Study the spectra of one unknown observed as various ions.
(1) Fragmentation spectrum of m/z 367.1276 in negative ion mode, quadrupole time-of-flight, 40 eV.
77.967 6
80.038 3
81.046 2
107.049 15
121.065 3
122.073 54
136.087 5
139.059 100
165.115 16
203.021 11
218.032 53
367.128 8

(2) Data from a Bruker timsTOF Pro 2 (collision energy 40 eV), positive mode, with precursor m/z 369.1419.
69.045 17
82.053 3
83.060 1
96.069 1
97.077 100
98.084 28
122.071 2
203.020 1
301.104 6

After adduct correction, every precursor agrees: 368.1349 from 367.1276 as [M-H]-, 368.1346 from 369.1419 as [M+H]+.
Formula: C16H24N4O2S2
Fragments: from the [M+H]+ precursor, 301.104 C13H21N2O2S2+; 98.084 C5H10N2+; 97.077 C5H9N2+; 69.045 C3H5N2+
Smiles: CN1CCN(S(=O)(=O)c2ccc(C(C)(C)C)s2)CC1c1ncc[nH]1
